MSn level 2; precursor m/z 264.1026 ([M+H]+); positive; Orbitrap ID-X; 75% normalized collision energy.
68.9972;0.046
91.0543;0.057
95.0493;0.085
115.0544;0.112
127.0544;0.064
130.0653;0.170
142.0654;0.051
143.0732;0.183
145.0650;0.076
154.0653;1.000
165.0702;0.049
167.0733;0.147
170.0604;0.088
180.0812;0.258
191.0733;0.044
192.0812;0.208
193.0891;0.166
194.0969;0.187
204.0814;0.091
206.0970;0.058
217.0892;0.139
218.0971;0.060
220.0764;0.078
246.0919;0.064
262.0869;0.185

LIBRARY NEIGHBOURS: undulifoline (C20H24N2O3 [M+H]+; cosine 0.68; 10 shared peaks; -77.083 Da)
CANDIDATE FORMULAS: C12H16F3NS (-0.9 ppm), C17H13NO2 (+2.6 ppm), C7H11F2N7O2 (+4.2 ppm); 11 CHNOPSFCl formulas within 5 ppm
FORMULA: C17H13NO2
FRAGMENTS: 217.0892 C16H11N+; 154.0653 C11H8N+; 130.0653 C9H8N+
NAME: RV01
SMILES: Oc1cc(O)cc(C=Cc2ccnc3ccccc23)c1
